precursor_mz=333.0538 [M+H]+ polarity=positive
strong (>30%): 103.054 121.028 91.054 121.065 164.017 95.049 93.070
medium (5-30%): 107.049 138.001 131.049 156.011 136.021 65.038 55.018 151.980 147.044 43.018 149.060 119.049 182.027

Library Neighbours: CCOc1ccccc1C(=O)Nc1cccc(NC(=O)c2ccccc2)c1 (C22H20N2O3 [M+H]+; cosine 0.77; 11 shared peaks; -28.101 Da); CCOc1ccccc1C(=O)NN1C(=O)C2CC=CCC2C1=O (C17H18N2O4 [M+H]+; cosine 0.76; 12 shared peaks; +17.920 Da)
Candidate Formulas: C15H12N2O5S (-0.5 ppm), C9H10F5N4O2P (+1.1 ppm), C10H7F3N6O4 (-4.7 ppm); 55 CHNOPSFCl formulas within 5 ppm
Formula: C15H12N2O5S
Fragments: 121.028 C7H5O2+, 103.054 C8H7+, 91.054 C7H7+
Rdbe: 11
Groups: benzene ring, thiophene, pyrimidine
Smiles: O=c1c2sccc2n(CC2COc3ccccc3O2)c(=O)n1O
Instrument: Orbitrap ID-X
Collision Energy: 60% (normalized)
